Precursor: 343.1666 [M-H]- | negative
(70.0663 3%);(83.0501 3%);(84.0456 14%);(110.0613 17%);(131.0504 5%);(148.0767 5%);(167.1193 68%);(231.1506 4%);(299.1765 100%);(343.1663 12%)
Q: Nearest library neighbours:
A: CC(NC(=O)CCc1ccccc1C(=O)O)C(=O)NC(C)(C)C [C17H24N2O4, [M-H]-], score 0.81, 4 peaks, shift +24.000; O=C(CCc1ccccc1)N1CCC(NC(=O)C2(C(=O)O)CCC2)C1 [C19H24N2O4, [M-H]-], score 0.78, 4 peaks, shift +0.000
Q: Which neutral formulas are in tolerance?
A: C19H24N2O4 (+0.8 ppm), C11H29ClN6O2S (-6.5 ppm), C19H25ClN4 (-8.4 ppm); 52 CHNOPSFCl formulas within 10 ppm
Q: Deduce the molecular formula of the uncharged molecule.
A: C19H24N2O4
Q: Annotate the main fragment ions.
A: 299.1765 C18H23N2O2-, 231.1506 C14H19N2O-, 167.1193 C9H15N2O-, 148.0767 C9H10NO-, 131.0504 C9H7O-, 110.0613 C6H8NO-, 84.0456 C4H6NO-, 83.0501 C5H7O-
Q: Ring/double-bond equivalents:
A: 9
Q: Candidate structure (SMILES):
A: O=C(CCc1ccccc1)N1CCCN(C(=O)C2(C(=O)O)CC2)CC1
Q: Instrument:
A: Bruker timsTOF Pro 2
Q: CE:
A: stepped 20/40/60 eV
Q: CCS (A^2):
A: 187.0
